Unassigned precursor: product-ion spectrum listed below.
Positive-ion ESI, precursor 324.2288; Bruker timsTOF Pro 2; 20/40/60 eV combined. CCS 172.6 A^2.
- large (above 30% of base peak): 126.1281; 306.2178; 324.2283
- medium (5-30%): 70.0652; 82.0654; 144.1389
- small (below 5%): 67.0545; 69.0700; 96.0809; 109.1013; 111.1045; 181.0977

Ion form [M+H]+; neutral M computed as 324.2288 - 1.0073 = 323.2215.
Only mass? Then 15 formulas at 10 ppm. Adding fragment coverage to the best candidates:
C10H29N9OS -0.2 ppm, 100%
C17H29N3O3 +2.0 ppm, 100%
C11H30N7O2P +5.1 ppm, 99%
C10H26FN9O2 +6.7 ppm, 99%
Result: C17H29N3O3 (+2.0 ppm, RDBE 5). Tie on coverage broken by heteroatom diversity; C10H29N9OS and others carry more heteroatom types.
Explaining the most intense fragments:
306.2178 C17H28N3O2+, loss of water (H2O)
144.1389 C8H18NO+, loss of C9H12N2O2
126.1281 C8H16N+, loss of C9H14N2O3
111.1045 C7H13N+, loss of C10H17N2O3
109.1013 C8H13+, loss of C9H17N3O3
96.0809 C6H10N+, loss of C11H20N2O3
82.0654 C5H8N+, loss of C12H22N2O3
70.0652 C4H8N+, loss of C13H22N2O3
Substructures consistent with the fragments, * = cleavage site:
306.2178 *C(C)(C)CN(CC(*)(C)C)C(=O)NCCCc1c(C)noc1C
144.1389 *N1CC(C)(C)OC(C)(C)C1
Formula C17H29N3O3 - structure Cc1noc(C)c1CCCNC(=O)N1CC(C)(C)OC(C)(C)C1.
